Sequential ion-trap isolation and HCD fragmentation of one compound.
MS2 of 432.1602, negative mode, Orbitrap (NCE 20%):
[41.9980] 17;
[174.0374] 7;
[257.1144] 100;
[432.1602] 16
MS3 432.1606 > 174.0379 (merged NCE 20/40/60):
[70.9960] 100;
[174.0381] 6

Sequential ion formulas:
C22H22N7OS- -(C12H14N6O)-> C10H8NS-
Question: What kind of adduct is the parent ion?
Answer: [M-H]-
Question: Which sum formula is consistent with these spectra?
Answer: C22H23N7OS
Question: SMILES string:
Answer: Cc1cc(C)n(-c2cc(NCCNC(=O)c3sc(-c4ccccc4)nc3C)ncn2)n1
